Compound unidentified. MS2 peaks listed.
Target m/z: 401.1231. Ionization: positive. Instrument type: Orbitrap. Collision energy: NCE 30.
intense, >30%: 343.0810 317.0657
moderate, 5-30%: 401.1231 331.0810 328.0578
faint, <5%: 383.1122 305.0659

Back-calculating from [M+H]+, 401.1231 - 1.0073 yields a neutral mass of 400.1158 Da.
Candidates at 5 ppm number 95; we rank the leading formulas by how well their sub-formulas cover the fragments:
C21H20O8 0.0 ppm, 100%
C17H16F4N4O3 -0.1 ppm, 100%
C15H13FN10O3 +0.5 ppm, 100%
Equal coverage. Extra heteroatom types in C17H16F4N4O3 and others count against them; C21H20O8 stands (0.0 ppm, RDBE 12).
Sub-formulas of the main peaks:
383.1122 C21H19O7+, loss of water (H2O)
343.0810 C18H15O7+, loss of C3H6O
331.0810 C17H15O7+, loss of C4H6O
328.0578 C17H12O7+, loss of C4H9O
317.0657 C16H13O7+, loss of C5H8O
Based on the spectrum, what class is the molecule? Organoheterocyclic compounds > Benzopyrans > 1-benzopyrans
Conclusion: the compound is COc1c2c(c(O)c3c(=O)c4c(OC)c(O)ccc4oc13)C1CCCC(C)(O2)O1, formula C21H20O8.
Because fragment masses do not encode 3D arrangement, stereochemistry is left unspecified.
